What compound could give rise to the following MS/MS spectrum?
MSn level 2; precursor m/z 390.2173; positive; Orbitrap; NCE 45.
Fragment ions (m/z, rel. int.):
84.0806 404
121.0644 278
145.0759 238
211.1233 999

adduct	[M+H]+
formula	C24H27N3O2
name	R-IMPP
smiles	COc1ccc(CCC(=O)N(c2nccc3ccccc23)C2CCCNC2)cc1
